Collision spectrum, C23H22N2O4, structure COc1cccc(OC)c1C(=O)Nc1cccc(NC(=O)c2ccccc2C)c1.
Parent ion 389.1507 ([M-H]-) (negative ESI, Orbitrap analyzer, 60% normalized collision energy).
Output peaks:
strong (>30%): 41.9980 [CNO-] 61.9878 108.0210 133.0400 [C7H5N2O-] 159.0190 [C8H3N2O2-] 251.0816 [C15H11N2O2-]
medium (5-30%): 123.0446 [C7H7O2-] 135.0082
